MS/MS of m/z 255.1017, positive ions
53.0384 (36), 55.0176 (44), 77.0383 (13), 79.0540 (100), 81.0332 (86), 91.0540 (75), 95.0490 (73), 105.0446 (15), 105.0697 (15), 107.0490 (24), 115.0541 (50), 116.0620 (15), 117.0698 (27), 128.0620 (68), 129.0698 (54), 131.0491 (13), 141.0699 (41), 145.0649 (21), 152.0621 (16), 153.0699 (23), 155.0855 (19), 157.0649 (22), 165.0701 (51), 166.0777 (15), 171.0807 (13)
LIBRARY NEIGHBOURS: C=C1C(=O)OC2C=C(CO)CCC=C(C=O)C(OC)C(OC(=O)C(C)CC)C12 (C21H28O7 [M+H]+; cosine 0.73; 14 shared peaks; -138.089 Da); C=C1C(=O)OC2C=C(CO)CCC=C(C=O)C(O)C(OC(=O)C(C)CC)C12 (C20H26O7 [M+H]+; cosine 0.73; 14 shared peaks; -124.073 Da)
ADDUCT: [M+H]+
CANDIDATE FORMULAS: C16H14O3 (+0.5 ppm), C8H16ClFN4O2 (-0.6 ppm), C9H14N6OS (-2.2 ppm), C9H20ClN2O2P (-2.6 ppm), C11H17F3OS (-3.1 ppm); 13 CHNOPSFCl formulas within 5 ppm
FORMULA: C16H14O3
PRECURSOR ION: C16H15O3+
FRAGMENTS: 128.0620 C10H8+; 95.0490 C6H7O+; 91.0540 C7H7+; 81.0332 C5H5O+; 79.0540 C6H7+
RDBE: 10
SMILES: O=C1C(=Cc2ccco2)CCCC1=Cc1ccco1
INSTRUMENT: Orbitrap ID-X
COLLISION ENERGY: NCE 60
